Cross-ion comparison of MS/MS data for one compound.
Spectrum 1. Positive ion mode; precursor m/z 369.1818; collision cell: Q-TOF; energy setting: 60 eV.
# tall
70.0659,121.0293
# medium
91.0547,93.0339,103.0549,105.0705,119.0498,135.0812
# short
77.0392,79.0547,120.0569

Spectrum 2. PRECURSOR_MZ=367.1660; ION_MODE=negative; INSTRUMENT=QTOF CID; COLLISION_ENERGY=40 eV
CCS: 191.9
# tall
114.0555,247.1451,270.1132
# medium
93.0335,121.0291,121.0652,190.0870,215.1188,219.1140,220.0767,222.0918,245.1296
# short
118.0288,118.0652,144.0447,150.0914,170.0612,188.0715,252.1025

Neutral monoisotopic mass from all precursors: 368.1745 from 369.1818 as [M+H]+; 368.1733 from 367.1660 as [M-H]-.
Elemental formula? C21H24N2O4. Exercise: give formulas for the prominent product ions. from the [M+H]+ precursor, 135.0812 C9H11O+; 121.0293 C7H5O2+; 105.0705 C8H9+; 91.0547 C7H7+; 70.0659 C4H8N+. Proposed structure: COCc1ccc(CNC(=O)C2CCCN2C(=O)c2ccccc2O)cc1.
